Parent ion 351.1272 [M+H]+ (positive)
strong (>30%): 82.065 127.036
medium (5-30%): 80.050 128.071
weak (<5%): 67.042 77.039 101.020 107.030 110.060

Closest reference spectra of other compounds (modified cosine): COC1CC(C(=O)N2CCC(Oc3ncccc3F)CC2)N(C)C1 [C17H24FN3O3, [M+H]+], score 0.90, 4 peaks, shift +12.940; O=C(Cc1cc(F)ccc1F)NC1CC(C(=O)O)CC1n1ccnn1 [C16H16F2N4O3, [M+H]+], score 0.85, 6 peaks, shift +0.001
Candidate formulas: C13H25F3O3S2 (+0.6 ppm), C17H20FN2O3P (+1.0 ppm), C9H23ClN4O8 (-1.5 ppm), C16H16F2N4O3 (+2.5 ppm), C11H22F3N2O5P (-5.5 ppm); 87 CHNOPSFCl formulas within 10 ppm
What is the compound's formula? C16H16F2N4O3
Identify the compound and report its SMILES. C1(C(=O)O)CC(NC(=O)Cc2cccc(F)c2F)C(n2ccnn2)C1
Instrument: Bruker timsTOF Pro 2
Which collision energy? 60 eV
CCS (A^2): 170.2
